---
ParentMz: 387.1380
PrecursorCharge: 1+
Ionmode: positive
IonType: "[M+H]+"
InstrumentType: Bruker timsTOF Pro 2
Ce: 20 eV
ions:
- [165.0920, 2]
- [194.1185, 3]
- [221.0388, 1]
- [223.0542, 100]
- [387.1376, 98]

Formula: C20H22N2O4S
Precursor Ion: C20H23N2O4S+
Rdbe: 11
Smiles: O(C)c1ccc(C(COC)N(C)S(=O)(=O)c2cccc3cnccc23)cc1
